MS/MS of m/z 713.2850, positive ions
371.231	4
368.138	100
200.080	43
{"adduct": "[2M+Na]+", "formula": "C21H19N3O2", "fragments": "200.080 C9H11N3NaO+", "smiles": "N#CCCCOc1cccnc1NC(=O)Cc1cccc2ccccc12", "name": "N-[3-(3-cyanopropoxy)pyridin-2-yl]-2-(naphthalen-1-yl)acetamide", "instrument": "Bruker timsTOF Pro 2", "collision_energy": "60 eV", "ccs": "262.2"}
